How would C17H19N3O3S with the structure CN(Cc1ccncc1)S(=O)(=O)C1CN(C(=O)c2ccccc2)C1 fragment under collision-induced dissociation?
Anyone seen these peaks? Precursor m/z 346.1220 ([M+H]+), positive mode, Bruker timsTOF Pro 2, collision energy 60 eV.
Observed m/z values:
# dominant
77.040 [C6H5+]	80.051 [C5H6N+]	105.035 [C7H5O+]	107.061 [C6H7N2+]	121.077 [C7H9N2+]
# intermediate
79.043 [C5H5N+]	92.051 [C6H6N+]	93.058 [C6H7N+]	94.066 [C6H8N+]
# minor
78.035 [C5H4N+]	104.050 [C7H6N+]	160.076 [C10H10NO+]
Ion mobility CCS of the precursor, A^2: 177.4
